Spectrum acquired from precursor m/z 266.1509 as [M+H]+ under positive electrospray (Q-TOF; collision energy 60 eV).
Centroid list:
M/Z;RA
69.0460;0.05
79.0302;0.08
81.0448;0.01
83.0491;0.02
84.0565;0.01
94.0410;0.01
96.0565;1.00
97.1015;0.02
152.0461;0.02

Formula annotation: C13H19N3O3. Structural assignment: CC1CCCC(C(=O)Nc2ccn(CC(=O)O)n2)C1.
